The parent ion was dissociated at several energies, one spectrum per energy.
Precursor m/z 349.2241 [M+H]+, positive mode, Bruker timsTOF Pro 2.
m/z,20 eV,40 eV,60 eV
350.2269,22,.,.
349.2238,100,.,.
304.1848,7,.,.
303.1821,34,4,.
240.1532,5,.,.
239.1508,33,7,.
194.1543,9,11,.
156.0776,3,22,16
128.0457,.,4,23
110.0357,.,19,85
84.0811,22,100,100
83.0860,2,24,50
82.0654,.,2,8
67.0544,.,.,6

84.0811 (C5H10N+) becomes the base peak at high energy, while 349.2238 (C18H29N4O3+) holds that role at low energy.
1. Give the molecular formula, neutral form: C18H28N4O3
2. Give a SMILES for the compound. CCOC(=O)c1c[nH]n(C2CCN(C(=O)CC3CCCC3)CC2)c1=N
